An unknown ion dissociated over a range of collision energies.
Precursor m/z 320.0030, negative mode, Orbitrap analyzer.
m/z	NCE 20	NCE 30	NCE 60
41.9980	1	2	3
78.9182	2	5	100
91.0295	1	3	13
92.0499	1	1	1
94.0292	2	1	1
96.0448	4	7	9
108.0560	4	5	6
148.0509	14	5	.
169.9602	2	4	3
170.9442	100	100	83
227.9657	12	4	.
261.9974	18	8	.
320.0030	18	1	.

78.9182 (Br-) becomes the base peak at high energy, while 170.9442 (C6H4BrO-) holds that role at low energy.
{"adduct": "[M-H]-", "formula": "C13H12BrN3O2", "name": "2-(4-bromophenoxy)-N'-(1H-pyrrol-2-ylmethylene)acetohydrazide", "smiles": "O=C(COc1ccc(Br)cc1)NN=Cc1ccc[nH]1"}
